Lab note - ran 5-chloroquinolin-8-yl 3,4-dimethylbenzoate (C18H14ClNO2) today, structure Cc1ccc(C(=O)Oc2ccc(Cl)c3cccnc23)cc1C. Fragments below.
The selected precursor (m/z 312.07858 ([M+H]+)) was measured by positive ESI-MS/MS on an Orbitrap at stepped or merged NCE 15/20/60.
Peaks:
[79.05372, 39]
[103.05370, 23]
[105.06937, 181]
[123.07992, 64]
[133.06477, 1000]
